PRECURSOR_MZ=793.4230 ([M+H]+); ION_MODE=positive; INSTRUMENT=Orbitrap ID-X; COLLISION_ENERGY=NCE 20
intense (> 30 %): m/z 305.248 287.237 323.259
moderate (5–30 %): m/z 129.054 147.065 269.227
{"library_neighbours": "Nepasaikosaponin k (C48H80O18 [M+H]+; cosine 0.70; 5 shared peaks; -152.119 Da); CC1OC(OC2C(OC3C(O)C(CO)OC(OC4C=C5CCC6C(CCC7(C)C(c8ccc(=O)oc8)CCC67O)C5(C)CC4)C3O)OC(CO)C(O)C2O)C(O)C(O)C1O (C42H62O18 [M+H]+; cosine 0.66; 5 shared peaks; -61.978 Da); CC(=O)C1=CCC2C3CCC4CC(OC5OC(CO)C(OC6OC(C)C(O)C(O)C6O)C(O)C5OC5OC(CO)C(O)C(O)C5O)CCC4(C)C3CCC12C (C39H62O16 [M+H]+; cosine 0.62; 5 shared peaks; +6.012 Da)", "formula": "C38H64O17", "smiles": "C12=CCC3C(C)(C)C(OC4OC(CO)C(OC5OC(C)C(O)C(O)C5O)C(O)C4O)CCC3(C)C1CCC(C)(C(CO)OC1OC(CO)C(O)C(O)C1O)C2"}
